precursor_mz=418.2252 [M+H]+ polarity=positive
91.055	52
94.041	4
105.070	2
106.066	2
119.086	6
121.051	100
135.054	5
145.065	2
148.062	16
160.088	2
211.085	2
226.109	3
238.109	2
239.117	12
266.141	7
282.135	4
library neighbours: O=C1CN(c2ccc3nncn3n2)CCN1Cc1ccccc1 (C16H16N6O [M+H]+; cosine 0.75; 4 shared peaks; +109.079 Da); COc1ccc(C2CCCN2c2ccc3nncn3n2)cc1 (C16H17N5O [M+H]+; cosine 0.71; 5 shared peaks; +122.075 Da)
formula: C24H27N5O2
diagnostic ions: 91.055 = benzyl/tropylium
smiles: Cc1ccc(C)c(OCC(O)Cn2cnc3c(NCc4ccccc4)ncnc32)c1C
instrument: Bruker timsTOF Pro 2
collision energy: 60 eV
ccs: 202.7
